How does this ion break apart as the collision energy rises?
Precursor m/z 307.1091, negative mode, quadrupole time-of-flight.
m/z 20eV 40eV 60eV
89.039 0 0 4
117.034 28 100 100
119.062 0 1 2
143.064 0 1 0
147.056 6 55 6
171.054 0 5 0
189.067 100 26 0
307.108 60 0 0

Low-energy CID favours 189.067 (C10H9N2O2-), whereas high-energy CID favours 117.034 (C8H5O-).
Adduct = [M-H]-
Fragments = 189.067 C10H9N2O2-, 147.056 C8H7N2O-, 117.034 C8H5O-
Formula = C18H16N2O3
Smiles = CC(=O)Nc1ccc(NC(=O)c2cc3ccccc3o2)cc1C
Name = N-(4-acetamido-3-methylphenyl)-1-benzofuran-2-carboxamide
